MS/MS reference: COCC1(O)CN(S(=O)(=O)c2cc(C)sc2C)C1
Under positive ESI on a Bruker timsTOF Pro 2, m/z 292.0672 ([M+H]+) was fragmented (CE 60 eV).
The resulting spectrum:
m/z | INTENSITY
127.0221 | 30.2
111.0265 | 64.2
97.0110 | 22.2
85.0113 | 14.0
84.0036 | 9.1
82.9957 | 16.6
78.0471 | 91.2
77.0394 | 100.0
71.0503 | 10.2
70.9959 | 60.2
67.0549 | 54.5
65.0389 | 22.1
